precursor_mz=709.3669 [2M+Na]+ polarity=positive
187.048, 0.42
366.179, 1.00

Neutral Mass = 343.1896
Formula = C19H25N3O3
Precursor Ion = C38H50N6NaO6+
Fragments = 366.179 C19H25N3NaO3+; 187.048 C8H8N2NaO2+
Smiles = O=c1c(NC(=O)N(C)Cc2cccc(OC(C)C)c2)c(C)ccn1C
Instrument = Bruker timsTOF Pro 2
Collision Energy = stepped 20/40/60 eV
Ccs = 264.2
